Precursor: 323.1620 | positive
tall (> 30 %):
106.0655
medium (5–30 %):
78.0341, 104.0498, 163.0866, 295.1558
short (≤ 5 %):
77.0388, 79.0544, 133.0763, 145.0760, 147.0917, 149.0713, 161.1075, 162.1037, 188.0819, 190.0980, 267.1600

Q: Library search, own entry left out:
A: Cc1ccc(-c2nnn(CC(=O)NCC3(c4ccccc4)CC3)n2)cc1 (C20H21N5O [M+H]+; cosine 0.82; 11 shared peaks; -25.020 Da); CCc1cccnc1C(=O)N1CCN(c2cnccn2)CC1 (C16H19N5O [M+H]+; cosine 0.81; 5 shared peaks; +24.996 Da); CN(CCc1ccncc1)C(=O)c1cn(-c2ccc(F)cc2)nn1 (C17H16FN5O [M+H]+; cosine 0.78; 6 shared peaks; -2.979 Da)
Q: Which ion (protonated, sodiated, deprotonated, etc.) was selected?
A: [M+H]+
Q: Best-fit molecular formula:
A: C17H18N6O
Q: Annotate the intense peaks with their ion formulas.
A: 163.0866 C9H11N2O+, 161.1075 C10H13N2+, 149.0713 C8H9N2O+, 147.0917 C9H11N2+, 133.0763 C8H9N2+, 106.0655 C7H8N+, 104.0498 C7H6N+, 78.0341 C5H4N+
Q: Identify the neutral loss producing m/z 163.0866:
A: C8H8N4
Q: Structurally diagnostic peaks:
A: 77.0388 = phenyl
Q: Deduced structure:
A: CC(NC(=O)C(C)n1nnc(-c2ccccc2)n1)c1ccccn1
Q: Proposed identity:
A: 2-(5-phenyl-2H-1,2,3,4-tetrazol-2-yl)-N-[1-(pyridin-2-yl)ethyl]propanamide
Q: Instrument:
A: Bruker timsTOF Pro 2
Q: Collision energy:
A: 20/40/60 eV combined
Q: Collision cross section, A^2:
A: 180.2
